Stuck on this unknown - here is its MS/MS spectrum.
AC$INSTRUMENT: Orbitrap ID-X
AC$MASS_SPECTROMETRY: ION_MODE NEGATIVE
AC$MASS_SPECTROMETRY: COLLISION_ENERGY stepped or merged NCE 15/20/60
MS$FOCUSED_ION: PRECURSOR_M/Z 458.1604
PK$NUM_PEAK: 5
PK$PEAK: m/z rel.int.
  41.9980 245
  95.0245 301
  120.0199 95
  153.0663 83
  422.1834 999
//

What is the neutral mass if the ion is [M+Cl]-? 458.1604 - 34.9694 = 423.1910 Da.
60 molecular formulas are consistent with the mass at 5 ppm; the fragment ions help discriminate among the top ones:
C22H25N5O4 +0.8 ppm, 100%
C19H26FN5O5 -1.9 ppm, 100%
C17H26ClN9O2 +2.8 ppm, 100%
C20H30N3O5P -3.1 ppm, 100%
C16H26N9O3P +3.3 ppm, 100%
Equal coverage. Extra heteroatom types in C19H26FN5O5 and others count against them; C22H25N5O4 stands (+0.8 ppm, RDBE 13).
Annotated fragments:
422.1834 C22H24N5O4-, loss of hydrogen chloride (ClH)
153.0663 C7H9N2O2-, loss of C15H16ClN3O2
120.0199 C5H2N3O-, loss of C17H23ClN2O3
95.0245 C4H3N2O-, loss of C18H22ClN3O3
41.9980 CNO-, loss of C21H25ClN4O3; cyanate
Structural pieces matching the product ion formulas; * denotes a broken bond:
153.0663 *NC(=O)C1CCCCN1C(*)=O
95.0245 *c1ccc(=O)[nH]n1
The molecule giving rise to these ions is CC(=O)N1CCC(NC(=O)C2CCCCN2C(=O)c2ccc(=O)[nH]n2)c2ccccc21 (C22H25N5O4).
